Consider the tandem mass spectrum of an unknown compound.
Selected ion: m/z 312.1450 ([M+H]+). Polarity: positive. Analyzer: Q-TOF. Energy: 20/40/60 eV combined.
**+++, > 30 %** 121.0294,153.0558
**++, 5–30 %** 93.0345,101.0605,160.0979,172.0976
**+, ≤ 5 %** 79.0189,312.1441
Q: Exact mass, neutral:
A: 311.1369
Q: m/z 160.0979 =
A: C7H14NO3+
Q: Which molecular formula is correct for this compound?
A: C15H21NO6
Q: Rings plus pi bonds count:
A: 6
Q: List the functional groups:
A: ester, amide, alcohol, methoxy, furan
Q: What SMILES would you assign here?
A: COC(=O)c1cc(CN(C)C(=O)C2(CO)CCCO2)oc1C
